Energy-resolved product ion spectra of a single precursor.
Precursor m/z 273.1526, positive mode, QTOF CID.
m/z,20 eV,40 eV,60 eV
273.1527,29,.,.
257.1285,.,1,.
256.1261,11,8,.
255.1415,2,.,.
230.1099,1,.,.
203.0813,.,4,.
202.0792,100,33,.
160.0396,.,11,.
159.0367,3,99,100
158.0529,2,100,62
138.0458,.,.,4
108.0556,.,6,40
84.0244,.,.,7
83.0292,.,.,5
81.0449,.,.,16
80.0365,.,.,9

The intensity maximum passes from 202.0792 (C8H10F2N3O+) at low energy to 159.0367 (C6H5F2N2O+) at high energy.
- PRECURSOR_TYPE: [M+H]+
- Assigned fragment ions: 256.1261 C12H16F2N3O+, 202.0792 C8H10F2N3O+, 159.0367 C6H5F2N2O+, 158.0529 C6H6F2N3+, 108.0556 C5H6N3+, 81.0449 C4H5N2+
- Neutral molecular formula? C12H18F2N4O
- SMILES: Cn1nc(C(=O)N2CCNCC2(C)C)cc1C(F)F
